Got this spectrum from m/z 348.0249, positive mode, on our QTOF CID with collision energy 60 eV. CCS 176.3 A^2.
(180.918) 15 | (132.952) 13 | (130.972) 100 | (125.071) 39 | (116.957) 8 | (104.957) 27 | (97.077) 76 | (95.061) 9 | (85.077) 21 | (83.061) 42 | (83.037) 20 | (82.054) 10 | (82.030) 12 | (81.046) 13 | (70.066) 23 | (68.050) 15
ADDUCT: [M+H]+
NEUTRAL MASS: 347.0165
FORMULA: C12H14ClN3O3S2
PRECURSOR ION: C12H15ClN3O3S2+
RDBE: 7
NAME: 1-[(5-chlorothiophen-2-yl)sulfonyl]-4-[(1,2-oxazol-3-yl)methyl]piperazine
SMILES: c1(Cl)ccc(S(=O)(=O)N2CCN(Cc3ccon3)CC2)s1
